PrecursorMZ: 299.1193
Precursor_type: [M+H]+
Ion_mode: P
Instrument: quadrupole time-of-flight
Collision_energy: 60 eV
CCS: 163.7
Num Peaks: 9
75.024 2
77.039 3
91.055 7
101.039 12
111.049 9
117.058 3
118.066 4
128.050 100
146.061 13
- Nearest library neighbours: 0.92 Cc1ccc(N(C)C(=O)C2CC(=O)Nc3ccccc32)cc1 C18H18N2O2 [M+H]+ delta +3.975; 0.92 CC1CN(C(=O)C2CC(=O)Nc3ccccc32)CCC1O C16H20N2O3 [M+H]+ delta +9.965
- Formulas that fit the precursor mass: C17H15FN2O2 (+0.9 ppm), C10H23N2O4PS (+1.4 ppm), C9H19FN4O4S (+3.1 ppm), C9H14N8O4 (-6.0 ppm), C17H18N2OS (-6.6 ppm); 38 CHNOPSFCl formulas within 10 ppm
- Based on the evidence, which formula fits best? C17H15FN2O2
- Assign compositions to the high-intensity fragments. 111.049 C6H6FN+
- Enter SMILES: CN(C(=O)C1CC(=O)Nc2ccccc21)c1ccccc1F
